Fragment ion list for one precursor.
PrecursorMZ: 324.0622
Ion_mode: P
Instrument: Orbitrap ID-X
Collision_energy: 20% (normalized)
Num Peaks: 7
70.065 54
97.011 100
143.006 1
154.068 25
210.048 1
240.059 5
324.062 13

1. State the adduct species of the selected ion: [M+H]+
2. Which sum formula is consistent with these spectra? C16H15ClFNOS
3. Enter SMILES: O=C(Cc1c(F)cccc1Cl)N(Cc1ccsc1)C1CC1
